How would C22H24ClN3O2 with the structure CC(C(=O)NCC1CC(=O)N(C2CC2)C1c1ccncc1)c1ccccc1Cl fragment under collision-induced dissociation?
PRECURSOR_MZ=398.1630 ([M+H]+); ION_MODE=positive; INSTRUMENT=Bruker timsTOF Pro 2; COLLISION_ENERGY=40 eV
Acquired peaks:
m/z | I
72.0808 | 0.07
80.0495 | 0.07
103.0545 | 0.14
119.0731 | 0.05
130.0657 | 0.05
136.0761 | 0.13
139.0315 | 1.00
146.0606 | 0.07
149.1078 | 0.14
161.0716 | 0.09
175.0871 | 0.08
187.1230 | 0.04
203.1184 | 0.09
215.1183 | 0.17
232.1449 | 0.08
CCS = 195.0
